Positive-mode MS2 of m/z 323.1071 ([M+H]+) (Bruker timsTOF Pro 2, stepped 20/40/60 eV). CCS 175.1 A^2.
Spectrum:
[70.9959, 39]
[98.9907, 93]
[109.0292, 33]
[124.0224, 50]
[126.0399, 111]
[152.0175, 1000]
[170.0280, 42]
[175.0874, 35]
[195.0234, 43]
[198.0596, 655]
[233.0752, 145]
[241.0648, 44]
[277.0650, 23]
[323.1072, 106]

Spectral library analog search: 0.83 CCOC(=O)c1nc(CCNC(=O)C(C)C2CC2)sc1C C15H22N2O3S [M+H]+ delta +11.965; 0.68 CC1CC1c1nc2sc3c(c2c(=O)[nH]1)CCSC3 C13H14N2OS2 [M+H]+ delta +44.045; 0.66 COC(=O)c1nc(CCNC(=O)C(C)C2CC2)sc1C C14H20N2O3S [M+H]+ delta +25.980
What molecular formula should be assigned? C15H18N2O4S
Structure, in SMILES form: CCOC(=O)c1nc(CCNC(=O)c2ccc(C)o2)sc1C
